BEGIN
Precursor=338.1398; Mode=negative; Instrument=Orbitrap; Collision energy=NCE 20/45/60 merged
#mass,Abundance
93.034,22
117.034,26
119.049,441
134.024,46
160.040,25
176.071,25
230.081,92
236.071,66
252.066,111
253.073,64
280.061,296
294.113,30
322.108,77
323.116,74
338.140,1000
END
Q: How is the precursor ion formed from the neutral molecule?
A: [M-H]-
Q: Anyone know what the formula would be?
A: C20H21NO4
Q: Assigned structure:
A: CCCC(=O)Nc1ccc2c(c1)C(=O)CC(c1ccc(OC)cc1)O2
